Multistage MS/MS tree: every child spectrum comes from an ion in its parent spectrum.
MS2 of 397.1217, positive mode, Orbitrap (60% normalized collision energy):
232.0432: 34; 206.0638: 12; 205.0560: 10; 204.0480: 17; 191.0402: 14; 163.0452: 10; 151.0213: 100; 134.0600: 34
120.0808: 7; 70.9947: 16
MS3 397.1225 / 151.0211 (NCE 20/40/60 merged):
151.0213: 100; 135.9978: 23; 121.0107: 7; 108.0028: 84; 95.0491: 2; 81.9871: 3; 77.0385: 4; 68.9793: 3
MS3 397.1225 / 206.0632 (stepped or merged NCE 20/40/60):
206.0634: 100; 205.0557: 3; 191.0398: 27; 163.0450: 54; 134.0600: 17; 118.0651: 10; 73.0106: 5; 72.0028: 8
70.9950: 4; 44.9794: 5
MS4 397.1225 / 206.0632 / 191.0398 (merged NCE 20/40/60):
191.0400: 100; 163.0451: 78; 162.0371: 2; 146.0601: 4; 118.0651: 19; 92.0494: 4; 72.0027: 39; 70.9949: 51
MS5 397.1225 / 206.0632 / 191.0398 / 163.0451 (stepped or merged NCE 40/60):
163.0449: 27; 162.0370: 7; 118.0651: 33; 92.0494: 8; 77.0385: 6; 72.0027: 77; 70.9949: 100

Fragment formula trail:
C21H21N2O4S+, minus C10H9NO3 gives C11H12NOS+, minus CH3 gives C10H9NOS+, minus CO gives C9H9NS+
Adduct	[M+H]+
Formula	C21H20N2O4S
Name	EiM08-12838
Smiles	COc1cccc(-c2nc(C)c(C(=O)NC(Cc3ccccc3)C(=O)O)s2)c1
